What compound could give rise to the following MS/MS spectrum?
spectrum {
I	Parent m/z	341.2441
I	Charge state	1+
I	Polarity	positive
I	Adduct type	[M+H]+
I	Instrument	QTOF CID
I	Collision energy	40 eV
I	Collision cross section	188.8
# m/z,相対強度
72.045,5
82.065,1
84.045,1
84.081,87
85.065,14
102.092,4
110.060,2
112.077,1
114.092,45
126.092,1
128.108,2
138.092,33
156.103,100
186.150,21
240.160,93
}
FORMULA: C18H32N2O4
GROUPS: amide; piperidine
SMILES: CC(C)(C)C(=O)NCCC(=O)N1CCC(OCC2CCCO2)CC1
